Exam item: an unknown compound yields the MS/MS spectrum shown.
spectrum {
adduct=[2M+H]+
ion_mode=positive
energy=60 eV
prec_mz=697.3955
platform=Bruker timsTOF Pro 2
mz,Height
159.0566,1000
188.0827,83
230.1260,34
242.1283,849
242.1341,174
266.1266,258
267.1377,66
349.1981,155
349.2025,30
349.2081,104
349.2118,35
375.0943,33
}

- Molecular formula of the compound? C21H24N4O
- Candidate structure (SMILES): Cc1ccn2cc(C(=O)N3CCC(Nc4ccccc4C)CC3)nc2c1
